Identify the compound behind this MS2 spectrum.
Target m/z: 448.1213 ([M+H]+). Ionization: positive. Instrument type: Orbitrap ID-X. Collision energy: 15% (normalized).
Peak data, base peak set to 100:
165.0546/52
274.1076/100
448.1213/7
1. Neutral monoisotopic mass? 447.1152
2. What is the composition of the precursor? C22H23FNO6S+
3. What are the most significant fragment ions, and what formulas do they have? 274.1076 C15H16NO4+; 165.0546 C9H9O3+
4. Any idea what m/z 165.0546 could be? C9H9O3+
5. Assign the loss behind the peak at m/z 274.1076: C7H7FO2S
6. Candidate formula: C22H22FNO6S
7. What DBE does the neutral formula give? 12
8. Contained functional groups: amide, sulfone, methoxy, benzene ring, furan, aryl fluoride
9. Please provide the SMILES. COc1c(OC)cccc1C(=O)NCC(c1ccco1)S(=O)(=O)c1ccc(F)c(C)c1
